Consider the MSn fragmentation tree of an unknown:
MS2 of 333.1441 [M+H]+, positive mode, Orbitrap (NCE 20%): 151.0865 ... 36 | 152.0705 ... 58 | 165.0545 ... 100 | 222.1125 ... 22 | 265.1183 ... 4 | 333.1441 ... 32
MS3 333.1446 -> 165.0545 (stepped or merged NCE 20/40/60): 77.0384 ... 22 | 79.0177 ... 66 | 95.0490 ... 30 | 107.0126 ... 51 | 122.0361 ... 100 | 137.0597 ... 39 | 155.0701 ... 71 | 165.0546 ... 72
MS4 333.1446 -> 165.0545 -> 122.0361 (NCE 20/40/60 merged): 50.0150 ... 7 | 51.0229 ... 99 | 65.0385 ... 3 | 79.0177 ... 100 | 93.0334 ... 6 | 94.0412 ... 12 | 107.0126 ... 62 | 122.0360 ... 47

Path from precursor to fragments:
C17H21N2O5+ -(C8H12N2O2)-> C9H9O3+ -(C2H3O)-> C7H6O2+
- Candidate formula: C17H20N2O5
- Proposed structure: COc1cc(OC)cc(C(=O)NCCCNC(=O)c2ccco2)c1
